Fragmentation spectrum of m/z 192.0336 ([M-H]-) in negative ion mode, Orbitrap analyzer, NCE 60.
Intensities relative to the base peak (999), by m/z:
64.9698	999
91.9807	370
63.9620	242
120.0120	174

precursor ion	C6H10NO4S-
formula	C6H11NO4S
rdbe	2
groups	carboxylic acid; sulfonamide
smiles	C(=O)(O)CCN1CCCS1(=O)=O
